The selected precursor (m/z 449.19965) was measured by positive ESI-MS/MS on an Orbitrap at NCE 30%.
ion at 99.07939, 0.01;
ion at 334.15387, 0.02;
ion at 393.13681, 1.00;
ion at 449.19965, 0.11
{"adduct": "[M+H]+", "formula": "C25H28N4O2S", "smiles": "COc1ccc(-n2c(C(C)(C)C)csc2=Nc2c(C)n(C)n(-c3ccccc3)c2=O)cc1"}
